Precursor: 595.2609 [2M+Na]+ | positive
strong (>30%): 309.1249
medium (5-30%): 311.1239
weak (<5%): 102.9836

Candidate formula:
C13H22N2O3S
Substructures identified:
sulfone
Which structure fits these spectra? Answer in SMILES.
CCC1(c2nc(C(C)(C)S(C)(=O)=O)no2)CCCC1
Instrument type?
Bruker timsTOF Pro 2
CE:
40 eV
Collision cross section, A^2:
237.6
